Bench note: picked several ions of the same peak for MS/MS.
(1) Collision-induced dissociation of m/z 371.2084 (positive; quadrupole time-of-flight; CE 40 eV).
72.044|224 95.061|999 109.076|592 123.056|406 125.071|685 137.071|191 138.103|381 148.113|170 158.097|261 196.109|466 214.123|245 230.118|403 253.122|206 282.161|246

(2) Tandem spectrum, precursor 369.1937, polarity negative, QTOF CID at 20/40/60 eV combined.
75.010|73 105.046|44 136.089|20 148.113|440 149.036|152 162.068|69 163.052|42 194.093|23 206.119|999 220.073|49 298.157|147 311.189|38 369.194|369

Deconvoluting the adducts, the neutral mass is 370.2011 from 371.2084 as [M+H]+; 370.2010 from 369.1937 as [M-H]-.
Molecular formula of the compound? C20H26N4O3. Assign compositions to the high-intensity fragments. from the [M+H]+ precursor, 196.109 C9H14N3O2+; 125.071 C6H9N2O+; 123.056 C6H7N2O+; 109.076 C6H9N2+; 95.061 C5H7N2+. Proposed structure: CCc1ccc(CC)c(NC(=O)C2OCC(=O)N(C)C2c2cnn(C)c2)c1.
